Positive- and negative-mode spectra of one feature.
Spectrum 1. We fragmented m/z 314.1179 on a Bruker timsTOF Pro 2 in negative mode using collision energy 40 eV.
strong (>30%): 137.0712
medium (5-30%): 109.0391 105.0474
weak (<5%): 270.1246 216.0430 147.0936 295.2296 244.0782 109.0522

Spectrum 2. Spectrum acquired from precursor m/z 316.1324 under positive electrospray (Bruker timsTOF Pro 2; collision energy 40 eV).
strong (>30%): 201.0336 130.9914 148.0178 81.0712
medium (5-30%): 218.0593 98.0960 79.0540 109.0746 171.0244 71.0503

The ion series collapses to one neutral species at 315.1252 from 314.1179 as [M-H]-; 315.1251 from 316.1324 as [M+H]+.
1. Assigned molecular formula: C13H21N3O4S
2. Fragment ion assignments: from the [M+H]+ precursor, 218.0593 C7H12N3O3S+, 201.0336 C7H9N2O3S+, 148.0178 C3H6N3O2S+, 130.9914 C3H3N2O2S+, 81.0712 C6H9+
3. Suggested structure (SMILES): O=S(=O)(NC1CCC(O)CC1)c1cnn(C2CCOC2)c1
